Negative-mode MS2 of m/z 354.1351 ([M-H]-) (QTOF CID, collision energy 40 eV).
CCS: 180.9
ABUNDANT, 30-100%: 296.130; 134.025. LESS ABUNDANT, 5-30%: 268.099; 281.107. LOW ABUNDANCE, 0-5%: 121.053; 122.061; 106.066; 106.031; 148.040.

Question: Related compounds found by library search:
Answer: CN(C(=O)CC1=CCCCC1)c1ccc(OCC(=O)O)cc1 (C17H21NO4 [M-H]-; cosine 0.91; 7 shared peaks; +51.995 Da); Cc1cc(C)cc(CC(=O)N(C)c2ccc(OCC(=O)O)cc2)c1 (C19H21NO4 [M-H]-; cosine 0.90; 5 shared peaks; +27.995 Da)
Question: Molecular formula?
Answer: C20H21NO5
Question: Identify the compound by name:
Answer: 2-{4-[2-(3,4-dihydro-2H-1-benzopyran-6-yl)-N-methylacetamido]phenoxy}acetic acid
Question: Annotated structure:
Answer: CN(C(=O)Cc1ccc2c(c1)CCCO2)c1ccc(OCC(=O)O)cc1
